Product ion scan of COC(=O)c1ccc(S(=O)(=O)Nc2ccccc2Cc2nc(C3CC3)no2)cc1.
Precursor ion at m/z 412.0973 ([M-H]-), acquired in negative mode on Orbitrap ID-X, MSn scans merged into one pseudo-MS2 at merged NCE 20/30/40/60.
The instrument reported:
     mass rel. int.
===================
  151.039       100
   92.026        82
  199.005        55
  121.029        53
  136.016        26
  120.021        21
  412.095        17
   76.032         7
   41.998         5
  135.045         3
  117.045         2
   91.019         2
